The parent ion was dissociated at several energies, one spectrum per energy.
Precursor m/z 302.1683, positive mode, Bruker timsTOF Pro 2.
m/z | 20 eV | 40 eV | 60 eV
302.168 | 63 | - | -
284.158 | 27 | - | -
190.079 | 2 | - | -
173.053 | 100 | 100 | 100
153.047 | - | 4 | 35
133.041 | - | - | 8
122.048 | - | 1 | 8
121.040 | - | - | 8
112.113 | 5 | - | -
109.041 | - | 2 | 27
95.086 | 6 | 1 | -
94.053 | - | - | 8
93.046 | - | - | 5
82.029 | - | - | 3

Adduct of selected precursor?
[M+H]+
For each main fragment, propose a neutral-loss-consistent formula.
284.158 C14H20F2N3O+; 173.053 C7H7F2N2O+
Which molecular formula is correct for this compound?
C14H21F2N3O2
What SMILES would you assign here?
Cc1nn(CC(F)F)cc1C(=O)NCC1CCC(C)(C)O1
Known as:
1-(2,2-difluoroethyl)-N-[(5,5-dimethyloxolan-2-yl)methyl]-3-methyl-1H-pyrazole-4-carboxamide
